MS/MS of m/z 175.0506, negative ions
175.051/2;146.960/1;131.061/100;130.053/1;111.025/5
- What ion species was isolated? [M-H]-
- Candidate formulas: C4H9ClN6 (+0.9 ppm), C9H8N2O2 (-4.0 ppm)
- What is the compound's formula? C9H8N2O2
- Which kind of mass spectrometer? Orbitrap ID-X
- Collision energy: NCE 20
